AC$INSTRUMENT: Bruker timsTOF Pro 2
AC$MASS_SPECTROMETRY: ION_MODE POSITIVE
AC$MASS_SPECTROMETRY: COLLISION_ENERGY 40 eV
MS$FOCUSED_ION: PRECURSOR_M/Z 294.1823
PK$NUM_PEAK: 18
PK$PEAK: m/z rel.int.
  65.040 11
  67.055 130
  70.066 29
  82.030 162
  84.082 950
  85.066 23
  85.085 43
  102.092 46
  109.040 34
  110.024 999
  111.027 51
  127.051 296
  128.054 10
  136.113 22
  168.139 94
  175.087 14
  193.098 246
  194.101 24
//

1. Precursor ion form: [M+H]+
2. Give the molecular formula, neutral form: C15H23N3O3
3. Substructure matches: amide, methoxy, tertiary amine, pyrrolidine
4. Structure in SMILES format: COC1CCN(C2CCCC2NC(=O)Cc2ccon2)C1
